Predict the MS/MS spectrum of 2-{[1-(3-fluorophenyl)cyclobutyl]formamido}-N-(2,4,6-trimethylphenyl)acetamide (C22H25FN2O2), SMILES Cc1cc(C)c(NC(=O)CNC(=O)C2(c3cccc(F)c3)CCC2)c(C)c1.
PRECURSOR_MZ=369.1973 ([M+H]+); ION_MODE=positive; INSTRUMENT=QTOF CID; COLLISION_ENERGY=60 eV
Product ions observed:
83.029 -> 3; 91.054 -> 4; 101.039 -> 7; 109.045 -> 100; 119.086 -> 10; 121.045 -> 27; 121.089 -> 8; 128.062 -> 4; 129.070 -> 13; 133.045 -> 3; 134.053 -> 14; 136.112 -> 12; 144.032 -> 3; 147.061 -> 8; 149.077 -> 67
CCS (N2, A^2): 190.9
